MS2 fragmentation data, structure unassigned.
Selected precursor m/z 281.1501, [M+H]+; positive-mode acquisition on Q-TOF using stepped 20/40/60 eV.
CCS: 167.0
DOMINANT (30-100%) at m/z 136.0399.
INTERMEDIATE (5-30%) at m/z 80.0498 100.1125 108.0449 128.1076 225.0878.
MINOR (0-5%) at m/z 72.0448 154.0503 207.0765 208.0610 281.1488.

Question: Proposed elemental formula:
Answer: C14H20N2O4
Question: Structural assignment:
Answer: Cc1ccc(C(=O)OC(C)C(=O)NC(C)(C)C)c(=O)[nH]1
